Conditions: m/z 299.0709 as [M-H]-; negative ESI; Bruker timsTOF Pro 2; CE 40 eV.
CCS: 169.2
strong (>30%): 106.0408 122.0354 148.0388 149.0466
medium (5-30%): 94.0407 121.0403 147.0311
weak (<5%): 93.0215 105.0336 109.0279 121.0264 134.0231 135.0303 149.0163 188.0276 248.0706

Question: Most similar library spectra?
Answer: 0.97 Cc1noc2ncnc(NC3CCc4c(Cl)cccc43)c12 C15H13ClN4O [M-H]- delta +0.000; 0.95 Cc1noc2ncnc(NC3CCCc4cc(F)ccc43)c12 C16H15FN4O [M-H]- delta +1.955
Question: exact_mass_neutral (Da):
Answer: 300.0778
Question: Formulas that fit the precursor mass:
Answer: C11H22FO2PS2 (-0.4 ppm), C15H13ClN4O (+1.3 ppm), C13H12N6OS (-3.8 ppm), C10H19ClFN2O3P (-8.0 ppm); 58 CHNOPSFCl formulas within 10 ppm
Question: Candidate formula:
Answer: C15H13ClN4O
Question: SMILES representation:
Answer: Cc1noc2ncnc(NC3CCc4cc(Cl)ccc43)c12
